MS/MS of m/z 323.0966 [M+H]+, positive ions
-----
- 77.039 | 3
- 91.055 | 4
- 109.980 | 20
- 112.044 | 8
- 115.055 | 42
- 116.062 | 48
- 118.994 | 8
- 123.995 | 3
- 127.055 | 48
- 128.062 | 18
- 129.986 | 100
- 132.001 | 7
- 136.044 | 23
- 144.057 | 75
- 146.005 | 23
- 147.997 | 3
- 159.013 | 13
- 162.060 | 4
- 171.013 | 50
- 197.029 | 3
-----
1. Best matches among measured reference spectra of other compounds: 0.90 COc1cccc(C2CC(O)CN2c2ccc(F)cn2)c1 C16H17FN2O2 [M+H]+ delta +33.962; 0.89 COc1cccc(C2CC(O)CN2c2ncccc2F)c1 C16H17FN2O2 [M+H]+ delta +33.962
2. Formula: C16H16ClFN2O2
3. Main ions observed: 171.013 C7H5ClFN2+, 129.986 C5H2ClFN+, 116.062 C9H8+
4. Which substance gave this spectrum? 1-(5-chloro-3-fluoropyridin-2-yl)-5-(3-methoxyphenyl)pyrrolidin-3-ol
5. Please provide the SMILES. COc1cccc(C2CC(O)CN2c2ncc(Cl)cc2F)c1
6. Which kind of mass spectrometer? Bruker timsTOF Pro 2
7. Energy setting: 60 eV
